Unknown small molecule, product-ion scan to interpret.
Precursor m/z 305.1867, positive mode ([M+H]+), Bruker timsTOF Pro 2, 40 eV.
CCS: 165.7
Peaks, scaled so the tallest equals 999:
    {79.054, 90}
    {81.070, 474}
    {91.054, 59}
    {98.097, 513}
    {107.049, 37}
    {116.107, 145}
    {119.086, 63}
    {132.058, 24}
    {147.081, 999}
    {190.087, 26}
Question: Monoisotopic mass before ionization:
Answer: 304.1787
Question: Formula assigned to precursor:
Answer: C17H25N2O3+
Question: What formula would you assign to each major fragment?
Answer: 147.081 C10H11O+, 98.097 C6H12N+, 81.070 C6H9+
Question: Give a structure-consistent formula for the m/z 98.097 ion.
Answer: C6H12N+
Question: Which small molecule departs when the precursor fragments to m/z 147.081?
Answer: C7H14N2O2
Question: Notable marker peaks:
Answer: 107.049 = hydroxybenzyl, 91.054 = benzyl/tropylium
Question: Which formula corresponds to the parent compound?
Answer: C17H24N2O3
Question: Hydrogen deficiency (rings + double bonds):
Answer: 7
Question: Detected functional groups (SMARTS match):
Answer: alcohol, urea, benzene ring
Question: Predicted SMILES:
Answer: O=C(NCCc1ccc2c(c1)CCO2)NCC1CCCC1O
